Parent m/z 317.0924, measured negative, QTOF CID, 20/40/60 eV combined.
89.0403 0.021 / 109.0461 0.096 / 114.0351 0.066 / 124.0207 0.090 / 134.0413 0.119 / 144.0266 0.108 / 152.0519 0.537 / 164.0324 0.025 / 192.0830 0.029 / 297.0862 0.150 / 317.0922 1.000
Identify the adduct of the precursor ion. [M-H]-. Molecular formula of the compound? C14H14F4N2O2. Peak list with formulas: 297.0862 C14H12F3N2O2-, 152.0519 C8H7FNO-, 144.0266 C6H4F2NO-, 134.0413 C8H5FN-, 109.0461 C7H6F-. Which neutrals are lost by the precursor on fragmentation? FH (hydrogen fluoride) to 297.0862. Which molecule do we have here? 5-fluoro-2-methyl-N-[5-oxo-1-(2,2,2-trifluoroethyl)pyrrolidin-3-yl]benzamide. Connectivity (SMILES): Cc1ccc(F)cc1C(=O)NC1CC(=O)N(CC(F)(F)F)C1.
